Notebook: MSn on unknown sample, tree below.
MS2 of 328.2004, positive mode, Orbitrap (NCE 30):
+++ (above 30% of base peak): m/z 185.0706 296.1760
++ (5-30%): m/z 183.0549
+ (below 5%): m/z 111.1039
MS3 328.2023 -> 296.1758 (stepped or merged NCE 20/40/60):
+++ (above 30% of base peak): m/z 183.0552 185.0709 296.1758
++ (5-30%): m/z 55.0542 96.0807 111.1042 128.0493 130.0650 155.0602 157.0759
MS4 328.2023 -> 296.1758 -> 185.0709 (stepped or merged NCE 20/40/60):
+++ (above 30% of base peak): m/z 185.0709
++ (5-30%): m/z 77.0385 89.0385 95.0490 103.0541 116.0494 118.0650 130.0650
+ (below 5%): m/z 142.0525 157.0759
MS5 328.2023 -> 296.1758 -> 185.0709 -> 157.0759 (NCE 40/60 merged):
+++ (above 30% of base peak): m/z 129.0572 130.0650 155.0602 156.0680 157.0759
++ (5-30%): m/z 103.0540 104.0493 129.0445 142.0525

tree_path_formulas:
C19H26N3O2+ -(CH4O)-> C18H22N3O+ -(C7H13N)-> C11H9N2O+ -(CO)-> C10H9N2+
Q: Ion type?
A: [M+H]+
Q: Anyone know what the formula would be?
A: C19H25N3O2
Q: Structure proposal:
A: COCc1c(C(=O)N2CC(C)CC(C)C2)cnn1-c1ccccc1
